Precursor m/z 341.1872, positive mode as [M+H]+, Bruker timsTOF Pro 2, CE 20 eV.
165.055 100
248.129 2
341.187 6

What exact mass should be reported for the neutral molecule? 340.1787
Formula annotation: C20H24N2O3
Major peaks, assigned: 165.055 C9H9O3+
What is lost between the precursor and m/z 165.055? C11H16N2
Canonical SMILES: COc1cccc(OC)c1C(=O)N1CCCC(Nc2ccccc2)C1
